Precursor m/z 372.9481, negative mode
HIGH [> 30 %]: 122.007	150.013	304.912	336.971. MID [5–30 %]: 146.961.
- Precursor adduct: [M+Cl]-
- Give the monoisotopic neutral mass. 337.9796
- Elemental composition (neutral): C13H8Cl2N4OS
- Product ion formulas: 336.971 C13H7Cl2N4OS-; 150.013 C6H4N3S-
- Exam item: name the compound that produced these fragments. BTdCPU
- Which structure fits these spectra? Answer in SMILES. O=C(Nc1ccc(Cl)c(Cl)c1)Nc1ccc2nnsc2c1
- Instrument: Orbitrap ID-X, MSn scans merged into one pseudo-MS2
- Energy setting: NCE 15/20/40/60 merged
